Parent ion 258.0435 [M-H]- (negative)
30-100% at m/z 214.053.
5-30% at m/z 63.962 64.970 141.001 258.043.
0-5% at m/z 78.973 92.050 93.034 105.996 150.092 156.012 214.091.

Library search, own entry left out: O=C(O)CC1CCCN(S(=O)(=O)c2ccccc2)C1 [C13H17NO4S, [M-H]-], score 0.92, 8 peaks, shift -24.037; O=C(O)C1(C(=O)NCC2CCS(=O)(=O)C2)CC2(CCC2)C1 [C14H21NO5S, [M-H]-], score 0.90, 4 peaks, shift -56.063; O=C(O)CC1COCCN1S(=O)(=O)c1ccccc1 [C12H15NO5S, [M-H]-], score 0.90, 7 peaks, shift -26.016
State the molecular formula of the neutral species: C10H13NO5S
Structure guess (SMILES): COCCNS(=O)(=O)c1ccccc1C(=O)O
Which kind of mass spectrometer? Orbitrap ID-X
Which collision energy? stepped or merged NCE 15/20/60
